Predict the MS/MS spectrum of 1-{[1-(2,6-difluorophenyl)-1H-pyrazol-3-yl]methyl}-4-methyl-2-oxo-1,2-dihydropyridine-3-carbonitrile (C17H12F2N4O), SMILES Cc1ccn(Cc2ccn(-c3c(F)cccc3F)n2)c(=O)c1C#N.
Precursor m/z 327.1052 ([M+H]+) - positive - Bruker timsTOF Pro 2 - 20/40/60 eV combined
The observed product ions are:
# INTENSE (30-100%)
193.0580 [C10H7F2N2+]
# MODERATE (5-30%)
140.0317; 153.0396; 166.0470
# FAINT (0-5%)
120.0250; 126.0313; 148.0317; 173.0516; 327.1053 [C17H13F2N4O+]
CCS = 171.2
